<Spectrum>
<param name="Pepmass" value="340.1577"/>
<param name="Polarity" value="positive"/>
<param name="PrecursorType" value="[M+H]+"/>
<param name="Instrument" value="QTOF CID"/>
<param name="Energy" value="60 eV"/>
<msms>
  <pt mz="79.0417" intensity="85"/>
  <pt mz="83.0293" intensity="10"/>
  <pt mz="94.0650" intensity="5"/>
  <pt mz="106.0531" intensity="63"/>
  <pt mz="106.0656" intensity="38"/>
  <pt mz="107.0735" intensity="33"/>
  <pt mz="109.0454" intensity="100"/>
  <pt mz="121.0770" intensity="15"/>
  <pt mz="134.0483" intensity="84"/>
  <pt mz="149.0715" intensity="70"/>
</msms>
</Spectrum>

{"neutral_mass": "339.1495", "precursor_ion": "C18H19FN5O+", "fragments": "149.0715 C8H9N2O+, 109.0454 C7H6F+, 106.0656 C7H8N+, 94.0650 C6H8N+", "formula": "C18H18FN5O", "rdbe": "12", "groups": "urea; benzene ring; pyridine; pyrazole; aryl fluoride", "name": "3-{1-[(2-fluorophenyl)methyl]-1H-pyrazol-5-yl}-1-[1-(pyridin-4-yl)ethyl]urea", "smiles": "CC(NC(=O)Nc1ccnn1Cc1ccccc1F)c1ccncc1"}
